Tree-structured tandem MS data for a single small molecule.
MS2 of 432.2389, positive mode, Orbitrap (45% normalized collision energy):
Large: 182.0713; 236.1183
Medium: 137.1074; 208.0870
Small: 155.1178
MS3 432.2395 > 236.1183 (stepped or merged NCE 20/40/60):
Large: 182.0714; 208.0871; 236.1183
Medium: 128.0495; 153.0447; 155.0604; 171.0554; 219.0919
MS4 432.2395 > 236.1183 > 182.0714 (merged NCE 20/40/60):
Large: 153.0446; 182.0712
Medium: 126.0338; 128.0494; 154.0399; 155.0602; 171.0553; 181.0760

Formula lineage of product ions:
C25H30N5O2+ -(C10H16N2O2)-> C15H14N3+ -(C4H6)-> C11H8N3+
Adduct	[M+H]+
Formula	C25H29N5O2
Smiles	CC(=O)N1CCN(CC#CCOC2CCN(c3nc4ccccc4cc3C#N)CC2)CC1
